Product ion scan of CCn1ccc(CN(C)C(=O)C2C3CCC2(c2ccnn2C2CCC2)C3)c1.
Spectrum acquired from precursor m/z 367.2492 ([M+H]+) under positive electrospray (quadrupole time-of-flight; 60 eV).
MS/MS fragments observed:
strong (>30%): 80.0502 108.0812
medium (5-30%): 133.0779
weak (<5%): 93.0579
